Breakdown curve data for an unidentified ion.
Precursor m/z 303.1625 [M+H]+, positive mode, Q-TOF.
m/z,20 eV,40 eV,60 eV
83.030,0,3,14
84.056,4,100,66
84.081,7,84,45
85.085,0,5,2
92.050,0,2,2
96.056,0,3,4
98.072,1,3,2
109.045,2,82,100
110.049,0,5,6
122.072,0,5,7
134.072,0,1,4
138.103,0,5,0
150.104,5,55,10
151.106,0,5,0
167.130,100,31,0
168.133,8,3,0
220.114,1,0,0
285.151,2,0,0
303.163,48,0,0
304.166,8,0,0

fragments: 109.045 C7H6F+, 84.081 C5H10N+, 84.056 C3H6N3+
formula: C16H19FN4O
smiles: Cc1nc(C2CCCCN2C(=O)Cc2ccccc2F)n[nH]1
